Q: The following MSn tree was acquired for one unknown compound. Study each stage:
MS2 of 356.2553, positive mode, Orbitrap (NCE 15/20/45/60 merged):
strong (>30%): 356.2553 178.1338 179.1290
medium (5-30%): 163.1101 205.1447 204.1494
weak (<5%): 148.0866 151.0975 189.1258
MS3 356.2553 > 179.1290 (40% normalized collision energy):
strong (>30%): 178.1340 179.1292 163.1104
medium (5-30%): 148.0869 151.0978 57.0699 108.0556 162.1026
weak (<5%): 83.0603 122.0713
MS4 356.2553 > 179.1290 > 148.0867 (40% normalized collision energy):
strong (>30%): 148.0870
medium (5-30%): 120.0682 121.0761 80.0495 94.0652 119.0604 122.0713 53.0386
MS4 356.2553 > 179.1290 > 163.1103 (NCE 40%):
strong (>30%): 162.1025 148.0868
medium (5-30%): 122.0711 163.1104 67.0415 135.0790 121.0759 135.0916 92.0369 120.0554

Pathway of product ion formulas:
C19H30N7+ -(C10H15N3)-> C9H15N4+ -(CH5N)-> C8H10N3+
C19H30N7+ -(C10H15N3)-> C9H15N4+ -(H2N)-> C9H13N3+
1. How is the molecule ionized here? [M+H]+
2. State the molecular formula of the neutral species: C19H29N7
3. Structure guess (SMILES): CCNc1cc(C)nc(N2CCN(c3ccc(C(C)(C)C)nn3)CC2)n1
